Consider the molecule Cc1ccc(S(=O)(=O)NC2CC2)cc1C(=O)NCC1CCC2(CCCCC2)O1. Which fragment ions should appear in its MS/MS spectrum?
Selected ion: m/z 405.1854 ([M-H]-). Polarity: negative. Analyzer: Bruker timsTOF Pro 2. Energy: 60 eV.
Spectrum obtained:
over 30%: 63.963 64.970 120.013 | 5 to 30%: 90.047 91.055 131.037 134.061 146.063 154.008 155.018 162.003 163.008 176.073 285.173 327.173 | up to 5%: 174.091
CCS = 198.2
